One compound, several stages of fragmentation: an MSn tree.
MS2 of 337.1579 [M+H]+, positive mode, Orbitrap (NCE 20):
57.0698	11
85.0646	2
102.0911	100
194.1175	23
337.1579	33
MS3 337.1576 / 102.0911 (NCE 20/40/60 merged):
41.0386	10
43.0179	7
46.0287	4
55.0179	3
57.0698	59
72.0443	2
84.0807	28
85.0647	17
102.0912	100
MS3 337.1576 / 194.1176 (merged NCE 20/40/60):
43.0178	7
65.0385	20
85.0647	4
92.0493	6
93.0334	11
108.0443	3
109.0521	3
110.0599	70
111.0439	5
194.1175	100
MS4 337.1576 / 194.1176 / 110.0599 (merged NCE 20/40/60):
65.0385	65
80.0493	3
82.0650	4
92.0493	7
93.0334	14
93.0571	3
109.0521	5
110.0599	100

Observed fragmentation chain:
C17H25N2O3S+, minus C12H13NO2S gives C5H12NO+
C17H25N2O3S+, minus C6H9NOS gives C11H16NO2+, minus C5H8O gives C6H8NO+
{"formula": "C17H24N2O3S", "smiles": "CC(C)(C)C(=O)NC(=S)Nc1ccc(OCC2CCCO2)cc1"}
